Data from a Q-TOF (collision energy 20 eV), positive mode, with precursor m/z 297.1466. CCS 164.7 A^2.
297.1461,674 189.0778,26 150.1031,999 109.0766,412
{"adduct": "[M+H]+", "neutral_mass": "296.1386", "candidate_formulas": "C15H16N6O (+2.6 ppm), C17H22F2S (-5.8 ppm), C12H20N6OS (-8.8 ppm); 32 CHNOPSFCl formulas within 10 ppm", "formula": "C15H16N6O", "precursor_ion": "C15H17N6O+", "fragments": "150.1031 C8H12N3+, 109.0766 C6H9N2+", "groups": "tertiary amine; pyridine; imidazole", "smiles": "Cn1cnc2c1CCN(Cc1nc(-c3cccnc3)no1)C2", "name": "3-[5-({1-methyl-1H,4H,5H,6H,7H-imidazo[4,5-c]pyridin-5-yl}methyl)-1,2,4-oxadiazol-3-yl]pyridine"}
